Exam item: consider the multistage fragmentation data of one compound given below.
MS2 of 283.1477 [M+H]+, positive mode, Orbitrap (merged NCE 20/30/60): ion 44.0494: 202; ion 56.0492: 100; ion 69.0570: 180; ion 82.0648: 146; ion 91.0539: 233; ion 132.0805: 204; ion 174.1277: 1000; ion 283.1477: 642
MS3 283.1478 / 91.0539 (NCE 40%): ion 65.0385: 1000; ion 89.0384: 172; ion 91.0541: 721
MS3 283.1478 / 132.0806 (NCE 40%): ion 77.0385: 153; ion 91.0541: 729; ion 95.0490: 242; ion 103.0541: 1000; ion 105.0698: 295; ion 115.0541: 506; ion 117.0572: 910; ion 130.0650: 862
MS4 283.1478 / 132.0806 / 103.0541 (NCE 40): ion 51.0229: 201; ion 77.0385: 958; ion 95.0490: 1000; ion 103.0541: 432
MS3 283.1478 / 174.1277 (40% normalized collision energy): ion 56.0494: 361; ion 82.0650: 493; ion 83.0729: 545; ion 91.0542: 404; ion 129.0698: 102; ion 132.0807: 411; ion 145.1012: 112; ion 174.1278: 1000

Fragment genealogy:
C14H23N2O2S+, minus C7H16N2O2S gives C7H7+
C14H23N2O2S+, minus C2H7NO2S gives C12H16N+
Empirical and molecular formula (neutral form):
C14H22N2O2S
In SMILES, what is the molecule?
CN(C)S(=O)(=O)N1CCC(Cc2ccccc2)CC1
